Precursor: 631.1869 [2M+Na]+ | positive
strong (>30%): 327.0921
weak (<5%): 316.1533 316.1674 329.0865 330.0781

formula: C14H16N4O2S
instrument: Bruker timsTOF Pro 2
collision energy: 20 eV
ccs: 255.9
